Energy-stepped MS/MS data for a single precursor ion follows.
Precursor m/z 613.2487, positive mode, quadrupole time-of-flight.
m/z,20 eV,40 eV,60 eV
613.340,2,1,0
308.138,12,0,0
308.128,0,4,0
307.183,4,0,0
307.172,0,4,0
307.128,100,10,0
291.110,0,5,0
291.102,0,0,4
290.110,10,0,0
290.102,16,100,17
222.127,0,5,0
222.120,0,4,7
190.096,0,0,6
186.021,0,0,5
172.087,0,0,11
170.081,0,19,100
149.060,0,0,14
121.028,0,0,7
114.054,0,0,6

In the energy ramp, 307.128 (C15H19N2O5+) starts as the base peak and 170.081 (C8H12NO3+) ends as it.
adduct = [2M+H]+
formula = C15H18N2O5
name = (2R)-1-[3-(4-carbamoylphenoxy)propanoyl]pyrrolidine-2-carboxylic acid
smiles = NC(=O)c1ccc(OCCC(=O)N2CCCC2C(=O)O)cc1
